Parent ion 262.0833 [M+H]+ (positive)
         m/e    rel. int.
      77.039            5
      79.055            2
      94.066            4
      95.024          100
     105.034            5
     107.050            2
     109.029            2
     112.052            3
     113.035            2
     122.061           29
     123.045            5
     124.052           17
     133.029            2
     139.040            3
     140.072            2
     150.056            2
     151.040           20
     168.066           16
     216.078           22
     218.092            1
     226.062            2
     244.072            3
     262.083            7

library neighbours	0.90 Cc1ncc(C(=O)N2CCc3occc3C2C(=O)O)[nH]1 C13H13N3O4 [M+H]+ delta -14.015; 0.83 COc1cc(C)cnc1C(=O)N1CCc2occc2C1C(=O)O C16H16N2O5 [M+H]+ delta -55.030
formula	C12H11N3O4
smiles	n1c[nH]c(C(=O)N2CCc3occc3C2C(=O)O)c1
name	5-(1H-imidazole-5-carbonyl)-4H,5H,6H,7H-furo[3,2-c]pyridine-4-carboxylic acid
instrument	Bruker timsTOF Pro 2
collision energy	stepped 20/40/60 eV
